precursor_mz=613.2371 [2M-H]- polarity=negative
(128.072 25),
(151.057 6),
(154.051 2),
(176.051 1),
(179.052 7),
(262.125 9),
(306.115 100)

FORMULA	C16H18FNO4
SMILES	O=C(NC(CC1CC1)C(=O)O)C1COc2cc(F)ccc2C1
INSTRUMENT	Bruker timsTOF Pro 2
COLLISION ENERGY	20/40/60 eV combined
CCS	244.1
